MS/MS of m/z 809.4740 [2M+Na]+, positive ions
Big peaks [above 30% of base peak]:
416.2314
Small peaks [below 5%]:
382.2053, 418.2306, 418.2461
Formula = C24H31N3O2
Fragments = 416.2314 C24H31N3NaO2+
Instrument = Bruker timsTOF Pro 2
Collision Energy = 40 eV
Ccs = 281.4
